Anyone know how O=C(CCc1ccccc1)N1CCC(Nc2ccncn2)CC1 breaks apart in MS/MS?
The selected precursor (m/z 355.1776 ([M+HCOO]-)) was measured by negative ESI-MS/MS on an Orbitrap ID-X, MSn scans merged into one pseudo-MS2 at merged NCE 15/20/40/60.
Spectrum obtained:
| m/z | height | assignment |
| :-: | :-: | :-: |
| 177.115 | 100.0 | C9H13N4- |
| 94.041 | 56.2 | C4H4N3- |
| 309.172 | 52.2 | C18H21N4O- |
| 44.998 | 42.0 |  |
| 120.057 | 11.0 | C6H6N3- |
| 93.046 | 4.7 | C5H5N2- |
